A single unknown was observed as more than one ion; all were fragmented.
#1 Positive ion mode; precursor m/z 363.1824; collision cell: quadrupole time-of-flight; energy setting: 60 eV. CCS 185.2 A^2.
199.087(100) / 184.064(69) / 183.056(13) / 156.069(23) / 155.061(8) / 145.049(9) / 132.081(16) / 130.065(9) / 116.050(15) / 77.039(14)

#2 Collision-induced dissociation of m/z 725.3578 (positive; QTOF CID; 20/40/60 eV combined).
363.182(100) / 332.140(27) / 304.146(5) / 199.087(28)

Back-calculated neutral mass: 362.1751 from 363.1824 as [M+H]+; 362.1753 from 725.3578 as [2M+H]+.
Assigned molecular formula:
C21H22N4O2
Top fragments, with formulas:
from the [2M+H]+ precursor, 363.182 C21H23N4O2+, 332.140 C20H18N3O2+, 304.146 C19H18N3O+, 199.087 C12H11N2O+
Compound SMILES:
c1ccccc1-n1ncc(C(=O)Nc2ccc(CC(=O)NC)cc2)c1CC
Which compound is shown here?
5-ethyl-N-{4-[(methylcarbamoyl)methyl]phenyl}-1-phenyl-1H-pyrazole-4-carboxamide
